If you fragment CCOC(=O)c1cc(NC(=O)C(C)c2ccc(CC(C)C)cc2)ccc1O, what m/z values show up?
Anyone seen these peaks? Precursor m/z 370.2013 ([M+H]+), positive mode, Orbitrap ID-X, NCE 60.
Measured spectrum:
tall [> 30 %]: 119.0853 [C9H11+], 161.1324 [C12H17+] | medium [5–30 %]: 57.0696 [C4H9+], 91.0539 [C7H7+], 105.0696 [C8H9+], 108.0441 [C6H6NO+], 136.0392 [C7H6NO2+], 159.1168 [C12H15+]
